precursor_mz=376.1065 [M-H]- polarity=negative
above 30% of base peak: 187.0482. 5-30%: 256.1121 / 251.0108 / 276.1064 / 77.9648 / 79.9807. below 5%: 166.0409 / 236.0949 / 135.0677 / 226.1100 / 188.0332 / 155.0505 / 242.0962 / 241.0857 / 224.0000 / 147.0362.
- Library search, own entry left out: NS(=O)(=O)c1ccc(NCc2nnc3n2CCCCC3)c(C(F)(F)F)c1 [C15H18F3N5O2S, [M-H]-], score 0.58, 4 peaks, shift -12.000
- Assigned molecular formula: C14H18F3N5O2S
- Annotated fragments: 251.0108 C8H6F3N2O2S-; 135.0677 C6H7N4-; 79.9807 H2NO2S-; 77.9648 NO2S-
- Any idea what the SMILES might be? CC(C)c1nnc(CNc2ccc(S(N)(=O)=O)cc2C(F)(F)F)n1C
- Instrument: Bruker timsTOF Pro 2
- Which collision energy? 60 eV
- CCS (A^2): 203.0
